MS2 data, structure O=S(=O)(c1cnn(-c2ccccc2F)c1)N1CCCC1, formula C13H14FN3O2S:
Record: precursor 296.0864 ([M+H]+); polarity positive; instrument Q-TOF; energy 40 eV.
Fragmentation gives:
70.066 (4), 83.029 (3), 95.030 (9), 107.030 (5), 122.041 (100), 133.046 (63), 161.052 (17), 225.014 (11)
Collision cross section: 164.4
